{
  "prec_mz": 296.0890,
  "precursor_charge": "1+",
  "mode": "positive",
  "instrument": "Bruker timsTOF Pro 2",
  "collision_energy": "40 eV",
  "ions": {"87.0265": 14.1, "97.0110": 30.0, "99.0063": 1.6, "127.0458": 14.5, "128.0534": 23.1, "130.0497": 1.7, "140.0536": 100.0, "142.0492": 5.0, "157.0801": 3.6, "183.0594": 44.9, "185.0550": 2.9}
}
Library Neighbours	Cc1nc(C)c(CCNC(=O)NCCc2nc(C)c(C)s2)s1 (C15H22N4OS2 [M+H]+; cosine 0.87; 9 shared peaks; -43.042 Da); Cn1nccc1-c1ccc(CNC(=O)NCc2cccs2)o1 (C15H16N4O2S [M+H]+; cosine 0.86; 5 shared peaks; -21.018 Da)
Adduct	[M+H]+
Candidate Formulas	C13H17N3OS2 (+1.4 ppm), C12H22ClNOS2 (-4.8 ppm), C8H17F3NO5P (+7.0 ppm); 44 CHNOPSFCl formulas within 10 ppm
Formula	C13H17N3OS2
Fragments	183.0594 C8H11N2OS+, 157.0801 C7H13N2S+, 140.0536 C7H10NS+, 128.0534 C6H10NS+, 127.0458 C6H9NS+, 97.0110 C5H5S+
Smiles	Cc1nc(CCNC(=O)NCc2cccs2)sc1C
